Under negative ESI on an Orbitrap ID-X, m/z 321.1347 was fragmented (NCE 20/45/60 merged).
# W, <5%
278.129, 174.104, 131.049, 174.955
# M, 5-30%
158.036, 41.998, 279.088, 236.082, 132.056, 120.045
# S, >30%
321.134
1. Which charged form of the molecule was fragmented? [M-H]-
2. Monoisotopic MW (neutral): 322.1430
3. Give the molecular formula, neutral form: C18H18N4O2
4. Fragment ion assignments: 279.088 C15H11N4O2-; 158.036 C8H4N3O-; 41.998 CNO-
5. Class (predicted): Benzimidazoles
6. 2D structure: CCCn1c(NC(=O)c2cccc(C(N)=O)c2)nc2ccccc21
7. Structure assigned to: Takinib
